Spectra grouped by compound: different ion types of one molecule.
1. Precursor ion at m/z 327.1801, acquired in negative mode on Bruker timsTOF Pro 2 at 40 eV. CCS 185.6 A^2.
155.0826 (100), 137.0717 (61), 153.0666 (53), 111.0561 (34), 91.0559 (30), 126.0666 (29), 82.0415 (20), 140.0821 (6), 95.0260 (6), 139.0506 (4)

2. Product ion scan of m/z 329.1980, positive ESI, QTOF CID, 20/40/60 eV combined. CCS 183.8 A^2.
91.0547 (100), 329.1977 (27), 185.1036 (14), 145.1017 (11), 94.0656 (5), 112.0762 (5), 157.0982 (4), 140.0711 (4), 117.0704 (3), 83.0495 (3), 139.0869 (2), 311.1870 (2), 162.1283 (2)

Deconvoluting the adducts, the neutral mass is 328.1874 from 327.1801 as [M-H]-, 328.1907 from 329.1980 as [M+H]+.
Question: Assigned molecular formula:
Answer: C18H24N4O2
Question: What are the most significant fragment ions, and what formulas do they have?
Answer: from the [M-H]- precursor, 153.0666 C7H9N2O2-; 137.0717 C7H9N2O-; 126.0666 C5H8N3O-; 111.0561 C5H7N2O-; 91.0559 C7H7-
Question: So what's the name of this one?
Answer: N-(1-cyclopropyl-2-phenylethyl)-2-[4-(2-hydroxypropyl)-1H-1,2,3-triazol-1-yl]acetamide
Question: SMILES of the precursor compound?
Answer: CC(O)Cc1cn(CC(=O)NC(Cc2ccccc2)C2CC2)nn1
